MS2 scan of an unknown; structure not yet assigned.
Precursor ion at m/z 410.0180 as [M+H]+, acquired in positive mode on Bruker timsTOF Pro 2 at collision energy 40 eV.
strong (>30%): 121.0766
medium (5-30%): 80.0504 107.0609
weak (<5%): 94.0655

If [M+H]+ is correct, the neutral compound is 410.0180 - 1.0073 = 409.0107 Da.
The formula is C16H16BrN3O3S (+2.8 ppm, RDBE 10).
Can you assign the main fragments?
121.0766 C7H9N2+, loss of C9H8BrNO3S
107.0609 C6H7N2+, loss of C10H10BrNO3S
80.0504 C5H6N+, loss of C11H11BrN2O3S
Pretty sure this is CN(Cc1ccncc1)S(=O)(=O)c1cc2c(cc1Br)CCC(=O)N2 - formula checks out as C16H16BrN3O3S.
